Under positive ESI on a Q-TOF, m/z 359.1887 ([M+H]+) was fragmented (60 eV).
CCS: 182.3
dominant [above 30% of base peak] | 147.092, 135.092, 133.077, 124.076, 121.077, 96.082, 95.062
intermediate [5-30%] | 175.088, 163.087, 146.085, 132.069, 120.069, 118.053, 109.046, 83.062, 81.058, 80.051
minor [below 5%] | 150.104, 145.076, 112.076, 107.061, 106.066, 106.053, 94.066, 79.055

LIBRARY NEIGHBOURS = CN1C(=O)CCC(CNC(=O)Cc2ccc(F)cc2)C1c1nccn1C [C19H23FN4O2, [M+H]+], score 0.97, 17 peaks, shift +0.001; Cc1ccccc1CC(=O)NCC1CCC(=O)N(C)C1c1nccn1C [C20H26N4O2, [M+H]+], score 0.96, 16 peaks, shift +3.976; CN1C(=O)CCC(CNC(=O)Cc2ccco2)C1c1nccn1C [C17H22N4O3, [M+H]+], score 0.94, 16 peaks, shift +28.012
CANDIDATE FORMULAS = C19H23FN4O2 (+2.6 ppm), C16H27FN4O2S (-6.8 ppm), C14H30O10 (-6.9 ppm), C18H31ClN2OS (-8.8 ppm); 59 CHNOPSFCl formulas within 10 ppm
FORMULA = C19H23FN4O2
PRECURSOR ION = C19H24FN4O2+
DIAGNOSTIC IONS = 109.046 = fluorobenzyl
SMILES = CN1C(=O)CCC(CNC(=O)Cc2cccc(F)c2)C1c1nccn1C
